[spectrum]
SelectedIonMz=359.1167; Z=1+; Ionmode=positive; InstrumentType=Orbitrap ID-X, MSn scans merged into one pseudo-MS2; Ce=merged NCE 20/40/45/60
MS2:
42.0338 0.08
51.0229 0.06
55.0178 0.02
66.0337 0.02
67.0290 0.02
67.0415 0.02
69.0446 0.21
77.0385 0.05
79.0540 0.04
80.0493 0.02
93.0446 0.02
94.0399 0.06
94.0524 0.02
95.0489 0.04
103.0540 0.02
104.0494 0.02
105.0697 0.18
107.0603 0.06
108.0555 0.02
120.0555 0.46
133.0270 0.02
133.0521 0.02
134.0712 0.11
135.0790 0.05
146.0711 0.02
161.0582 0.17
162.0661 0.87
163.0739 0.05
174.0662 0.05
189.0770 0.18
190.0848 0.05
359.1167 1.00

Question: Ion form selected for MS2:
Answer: [M+H]+
Question: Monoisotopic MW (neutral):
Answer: 358.1100
Question: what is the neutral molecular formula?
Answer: C17H18N4O3S
Question: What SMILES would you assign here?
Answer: CCc1ccccc1S(=O)(=O)N1CCc2nc3cc[nH]n3c(=O)c2C1
